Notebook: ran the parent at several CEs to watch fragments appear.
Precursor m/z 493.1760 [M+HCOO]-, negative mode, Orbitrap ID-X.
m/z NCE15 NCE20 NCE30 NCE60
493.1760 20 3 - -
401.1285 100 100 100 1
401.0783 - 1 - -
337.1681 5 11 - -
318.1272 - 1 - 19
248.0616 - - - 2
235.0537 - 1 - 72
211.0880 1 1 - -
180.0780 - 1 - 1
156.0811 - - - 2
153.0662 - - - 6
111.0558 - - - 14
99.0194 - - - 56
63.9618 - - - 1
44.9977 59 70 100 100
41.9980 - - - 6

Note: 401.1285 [C19H21N4O4S-] is the top peak at low CE, replaced by 44.9977 [CHO2-] once the energy is high.
Product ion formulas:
401.1285 C19H21N4O4S-, 318.1272 C16H20N3O2S-, 235.0537 C11H11N2O2S-, 111.0558 C5H7N2O-, 99.0194 C3H3N2O2-, 44.9977 CHO2-
Neutral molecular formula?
C21H28N4O5S
Which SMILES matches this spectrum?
c1cc(C2=C(C)C(N3CCC(NC(=O)NCC(=O)OCC)CC3)=NS2(=O)=O)ccc1C
Proposed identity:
ETHYL N-({1-[4-METHYL-5-(4-METHYLPHENYL)-1,1-DIOXIDO-3-ISOTHIAZOLYL]-4-PIPERIDINYL}CARBAMOYL)GLYCINATE
